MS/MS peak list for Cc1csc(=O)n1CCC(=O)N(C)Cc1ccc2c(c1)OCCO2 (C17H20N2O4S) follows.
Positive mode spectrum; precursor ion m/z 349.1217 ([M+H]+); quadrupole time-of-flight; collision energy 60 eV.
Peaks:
77.0386 ... 398
86.0603 ... 27
91.0545 ... 143
93.0700 ... 103
103.0546 ... 84
105.0340 ... 216
118.0414 ... 49
121.0652 ... 217
123.0446 ... 540
131.0496 ... 108
149.0604 ... 1000
174.0681 ... 117
189.0797 ... 28
208.0430 ... 94
261.1024 ... 22
264.0686 ... 83
